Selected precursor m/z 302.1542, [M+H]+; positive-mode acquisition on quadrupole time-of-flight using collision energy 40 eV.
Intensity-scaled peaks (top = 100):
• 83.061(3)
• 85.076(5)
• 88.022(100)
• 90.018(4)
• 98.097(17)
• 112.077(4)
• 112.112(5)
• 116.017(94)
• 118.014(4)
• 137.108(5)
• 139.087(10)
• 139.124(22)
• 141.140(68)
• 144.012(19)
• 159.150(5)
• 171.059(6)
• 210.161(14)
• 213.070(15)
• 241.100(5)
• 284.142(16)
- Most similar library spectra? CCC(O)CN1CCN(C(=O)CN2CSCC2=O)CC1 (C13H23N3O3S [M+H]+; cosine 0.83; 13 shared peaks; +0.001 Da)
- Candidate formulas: C18H20FNO2 (-2.9 ppm), C13H23N3O3S (+3.0 ppm), C9H22F2N5O2P (-3.3 ppm), C14H16FN7 (+6.0 ppm), C10H19N7O4 (-9.7 ppm); 27 CHNOPSFCl formulas within 10 ppm
- MolecularFormula: C13H23N3O3S
- Calculate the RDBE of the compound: 4
- Give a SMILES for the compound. CC(C)(O)CN1CCN(C(=O)CN2CSCC2=O)CC1
- Substance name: 3-{2-[4-(2-hydroxy-2-methylpropyl)piperazin-1-yl]-2-oxoethyl}-1,3-thiazolidin-4-one
